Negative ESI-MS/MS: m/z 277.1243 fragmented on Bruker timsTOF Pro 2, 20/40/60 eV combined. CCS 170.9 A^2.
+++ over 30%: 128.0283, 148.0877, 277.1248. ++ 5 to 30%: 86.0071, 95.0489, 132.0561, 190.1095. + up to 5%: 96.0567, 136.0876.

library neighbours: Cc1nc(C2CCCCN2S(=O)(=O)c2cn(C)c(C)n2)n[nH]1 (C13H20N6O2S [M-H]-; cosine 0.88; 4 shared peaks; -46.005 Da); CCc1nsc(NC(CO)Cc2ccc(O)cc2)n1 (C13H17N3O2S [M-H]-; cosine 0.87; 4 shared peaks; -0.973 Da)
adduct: [M-H]-
formula: C12H18N6S
smiles: CCc1nsc(N2CCCCC2c2n[nH]c(C)n2)n1
